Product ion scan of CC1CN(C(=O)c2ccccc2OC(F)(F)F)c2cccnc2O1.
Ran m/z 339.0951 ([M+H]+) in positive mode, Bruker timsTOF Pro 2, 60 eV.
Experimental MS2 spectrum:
**INTENSE (above 30% of base peak)** 123.025 95.030
**MODERATE (5-30%)** 75.023 [C6H3+] 74.016
**FAINT (below 5%)** 189.016 [C8H4F3O2+]
Ion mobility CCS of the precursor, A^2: 167.1
